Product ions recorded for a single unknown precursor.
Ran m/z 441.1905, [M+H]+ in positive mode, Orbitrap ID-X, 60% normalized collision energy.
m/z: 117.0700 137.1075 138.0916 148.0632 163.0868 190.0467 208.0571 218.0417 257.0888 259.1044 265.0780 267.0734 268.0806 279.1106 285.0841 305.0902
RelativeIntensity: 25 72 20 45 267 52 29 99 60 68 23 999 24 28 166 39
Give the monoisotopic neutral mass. 440.1824
Composition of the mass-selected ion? C24H24F3N4O+
Annotate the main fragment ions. 285.0841 C16H11F2N2O+; 267.0734 C16H9F2N2+; 218.0417 C12H6F2NO+; 163.0868 C9H11N2O+; 137.1075 C8H13N2+
Propose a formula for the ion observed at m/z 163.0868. C9H11N2O+
What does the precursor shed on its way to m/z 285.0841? C8H13FN2
Provide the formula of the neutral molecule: C24H23F3N4O
RDBE: 14
Does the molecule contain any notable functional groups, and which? amide, aniline nitrogen, benzene ring, pyridine, pyrrolidine, aryl fluoride
Which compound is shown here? Nav1.1 activator 1
Annotation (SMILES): C(=O)(Nc1ccc(C(C)C)nc1)c1c(-c2cc(F)ccc2F)ccnc1N1CCC(F)C1
